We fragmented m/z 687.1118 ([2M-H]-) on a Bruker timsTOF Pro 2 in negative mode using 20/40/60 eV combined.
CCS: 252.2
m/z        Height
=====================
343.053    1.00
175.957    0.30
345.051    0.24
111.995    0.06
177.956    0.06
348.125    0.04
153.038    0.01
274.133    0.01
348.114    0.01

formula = C14H17ClN2O4S
fragments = 343.053 C14H16ClN2O4S-; 175.957 C5H3ClNO2S-; 111.995 C5H3ClN-
smiles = O=C(O)C1CC2CCCCC2N1S(=O)(=O)c1cncc(Cl)c1
name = 1-[(5-chloropyridin-3-yl)sulfonyl]-octahydro-1H-indole-2-carboxylic acid
